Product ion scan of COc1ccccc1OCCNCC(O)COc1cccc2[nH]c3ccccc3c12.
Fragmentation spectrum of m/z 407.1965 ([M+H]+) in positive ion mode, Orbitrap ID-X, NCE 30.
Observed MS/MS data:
dominant (above 30% of base peak): 100.076 222.092 224.128 283.145. intermediate (5-30%): 56.049 86.060 180.102 184.076 196.076 206.118 210.092 407.197.
